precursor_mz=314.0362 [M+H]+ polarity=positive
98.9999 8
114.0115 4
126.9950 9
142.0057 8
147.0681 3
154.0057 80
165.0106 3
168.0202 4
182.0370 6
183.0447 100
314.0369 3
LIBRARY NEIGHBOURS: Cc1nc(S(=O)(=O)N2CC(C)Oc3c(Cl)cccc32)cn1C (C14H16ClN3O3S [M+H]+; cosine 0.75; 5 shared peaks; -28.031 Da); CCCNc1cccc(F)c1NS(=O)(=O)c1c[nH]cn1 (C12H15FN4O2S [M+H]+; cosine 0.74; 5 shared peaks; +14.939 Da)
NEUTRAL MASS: 313.0288
CANDIDATE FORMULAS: C12H12ClN3O3S (+0.4 ppm), C11H12N3O4PS (+1.0 ppm), C8H10F2N3O6P (+4.5 ppm), C8H11ClF2N5O2P (-5.7 ppm); 73 CHNOPSFCl formulas within 10 ppm
FORMULA: C12H12ClN3O3S
PRECURSOR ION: C12H13ClN3O3S+
FRAGMENTS: 154.0057 C7H5ClNO+, 142.0057 C6H5ClNO+, 126.9950 C6H4ClO+
RDBE: 8
SMILES: O=S(=O)(c1c[nH]cn1)N1CC(C)Oc2c(Cl)cccc21
INSTRUMENT: Bruker timsTOF Pro 2
COLLISION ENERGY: 20/40/60 eV combined
CCS: 232.8
